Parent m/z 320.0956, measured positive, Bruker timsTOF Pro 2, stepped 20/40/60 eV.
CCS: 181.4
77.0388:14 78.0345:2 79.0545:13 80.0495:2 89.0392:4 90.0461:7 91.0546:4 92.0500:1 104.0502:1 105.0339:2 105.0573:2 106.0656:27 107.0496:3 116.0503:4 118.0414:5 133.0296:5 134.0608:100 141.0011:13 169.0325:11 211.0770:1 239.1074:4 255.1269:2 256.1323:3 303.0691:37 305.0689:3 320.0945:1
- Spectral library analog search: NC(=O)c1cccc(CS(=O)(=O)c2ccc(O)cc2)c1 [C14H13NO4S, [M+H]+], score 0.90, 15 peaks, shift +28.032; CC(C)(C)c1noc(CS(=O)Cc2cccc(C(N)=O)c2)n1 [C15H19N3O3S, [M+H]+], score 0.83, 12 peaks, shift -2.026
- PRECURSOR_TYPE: [M+H]+
- Formulas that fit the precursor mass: C16H15ClFN3O (-1.4 ppm), C16H17NO4S (+1.5 ppm), C11H15F2N5O2S (-9.8 ppm); 58 CHNOPSFCl formulas within 10 ppm
- Based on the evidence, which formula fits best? C16H17NO4S
- Label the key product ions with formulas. 303.0691 C16H15O4S+; 141.0011 C6H5O2S+; 134.0608 C8H8NO+; 106.0656 C7H8N+; 77.0388 C6H5+
- Losses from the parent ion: H3N (ammonia) to 303.0691
- List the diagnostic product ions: 91.0546 = benzyl/tropylium; 77.0388 = phenyl
- Structural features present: amide; sulfone; benzene ring
- What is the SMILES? CCOc1ccc(S(=O)(=O)Cc2cccc(C(N)=O)c2)cc1
